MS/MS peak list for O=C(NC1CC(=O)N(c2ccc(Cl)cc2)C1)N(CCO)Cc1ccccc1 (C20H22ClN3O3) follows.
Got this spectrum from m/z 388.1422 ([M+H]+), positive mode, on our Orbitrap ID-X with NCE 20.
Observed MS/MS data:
-----
91.0537: 98
108.0802: 26
152.1064: 100
194.0362: 68
195.1122: 56
211.0629: 53
284.0838: 29
388.1419: 36
-----
